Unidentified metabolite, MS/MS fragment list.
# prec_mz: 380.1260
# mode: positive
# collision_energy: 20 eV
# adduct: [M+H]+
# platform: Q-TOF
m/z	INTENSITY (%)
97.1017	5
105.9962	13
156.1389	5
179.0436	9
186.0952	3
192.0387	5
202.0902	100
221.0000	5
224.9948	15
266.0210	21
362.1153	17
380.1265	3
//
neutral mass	379.1177
precursor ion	C15H21F3N3O3S+
fragments	362.1153 C15H19F3N3O2S+, 266.0210 C8H7F3N3O2S+, 224.9948 C6H4F3N2O2S+, 202.0902 C9H16NO2S+, 105.9962 C2H4NO2S+
neutral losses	H2O (water) to 362.1153
formula	C15H20F3N3O3S
rdbe	6
groups	amide, phenol, pyrimidine, trifluoromethyl
smiles	CC1CCC(NC(=O)CS(=O)Cc2nc(O)cc(C(F)(F)F)n2)CC1
